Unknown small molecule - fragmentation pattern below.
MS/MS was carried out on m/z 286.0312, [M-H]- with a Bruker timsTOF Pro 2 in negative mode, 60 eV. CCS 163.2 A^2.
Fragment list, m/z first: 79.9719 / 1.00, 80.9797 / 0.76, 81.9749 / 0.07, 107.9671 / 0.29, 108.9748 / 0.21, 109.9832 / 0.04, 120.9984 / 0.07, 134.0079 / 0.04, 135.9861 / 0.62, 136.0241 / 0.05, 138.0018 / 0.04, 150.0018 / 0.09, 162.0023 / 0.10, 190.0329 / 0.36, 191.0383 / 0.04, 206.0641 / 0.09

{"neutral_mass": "287.0383", "formula": "C12H14ClNO3S", "rdbe": "6", "smiles": "CC1CCCN(C(=O)c2ccc(Cl)s2)C1C(=O)O"}
